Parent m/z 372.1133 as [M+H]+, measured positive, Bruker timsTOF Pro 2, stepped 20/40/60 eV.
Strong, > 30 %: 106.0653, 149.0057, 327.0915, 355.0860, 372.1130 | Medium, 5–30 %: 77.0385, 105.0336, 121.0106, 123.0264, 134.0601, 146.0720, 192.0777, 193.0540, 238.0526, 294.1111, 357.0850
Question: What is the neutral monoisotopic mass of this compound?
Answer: 371.1052
Question: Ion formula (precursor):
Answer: C17H18N5O3S+
Question: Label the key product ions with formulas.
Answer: 355.0860 C17H15N4O3S+, 149.0057 C8H5OS+, 106.0653 C7H8N+
Question: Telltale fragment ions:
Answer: 105.0336 = benzoyl; 77.0385 = phenyl
Question: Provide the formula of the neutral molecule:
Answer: C17H17N5O3S
Question: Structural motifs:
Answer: carboxylic acid; amide; thioether; benzene ring; pyrimidine
Question: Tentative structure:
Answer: Cc1nc2nc(SCc3ccc(C(N)=O)cc3)nn2c(C)c1CC(=O)O
